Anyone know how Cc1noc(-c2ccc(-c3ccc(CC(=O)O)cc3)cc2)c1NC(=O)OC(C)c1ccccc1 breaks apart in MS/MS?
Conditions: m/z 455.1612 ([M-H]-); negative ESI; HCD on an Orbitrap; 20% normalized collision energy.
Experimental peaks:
# mass,RA
289.097,1.00
333.087,0.56
265.074,0.24
121.066,0.19
220.076,0.18
455.160,0.16
246.092,0.14
261.103,0.14
288.090,0.14
294.077,0.13
264.066,0.07
65.998,0.05
306.076,0.04
262.087,0.04
274.074,0.04
309.063,0.03
266.081,0.02
210.068,0.02
